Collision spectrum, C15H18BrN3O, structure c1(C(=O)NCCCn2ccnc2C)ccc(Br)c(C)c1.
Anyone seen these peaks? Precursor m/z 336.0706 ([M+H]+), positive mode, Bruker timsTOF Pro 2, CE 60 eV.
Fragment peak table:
30-100%	196.961 [C8H6BrO+], 168.965 [C7H6Br+]
5-30%	90.047 [C7H6+], 89.039 [C7H5+]
